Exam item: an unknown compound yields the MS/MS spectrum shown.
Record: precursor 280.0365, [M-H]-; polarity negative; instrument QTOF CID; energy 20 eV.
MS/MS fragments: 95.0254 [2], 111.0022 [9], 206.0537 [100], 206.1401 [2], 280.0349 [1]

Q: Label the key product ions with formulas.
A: 111.0022 C4H3N2S-
Q: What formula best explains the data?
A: C12H9F2N3OS
Q: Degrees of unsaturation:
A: 9
Q: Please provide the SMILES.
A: O=C(CSc1ncccn1)Nc1ccc(F)c(F)c1
Q: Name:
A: N-(3,4-difluorophenyl)-2-(pyrimidin-2-ylsulfanyl)acetamide
